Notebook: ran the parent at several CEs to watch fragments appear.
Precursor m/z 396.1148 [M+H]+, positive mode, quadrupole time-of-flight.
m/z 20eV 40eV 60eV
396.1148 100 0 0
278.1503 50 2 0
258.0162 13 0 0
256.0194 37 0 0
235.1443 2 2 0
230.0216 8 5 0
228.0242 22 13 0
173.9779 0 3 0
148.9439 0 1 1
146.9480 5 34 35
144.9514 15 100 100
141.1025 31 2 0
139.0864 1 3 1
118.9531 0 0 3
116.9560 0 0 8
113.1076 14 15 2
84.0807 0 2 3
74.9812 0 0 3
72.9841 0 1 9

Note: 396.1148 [C18H23ClN3O3S+] is the top peak at low CE, replaced by 144.9514 [C5H2ClOS+] once the energy is high.
MolecularFormula: C18H22ClN3O3S
Annotated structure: O=C(c1ccc(Cl)s1)N1CCC(C(=O)N2CCN(C3CC3)C(=O)C2)CC1
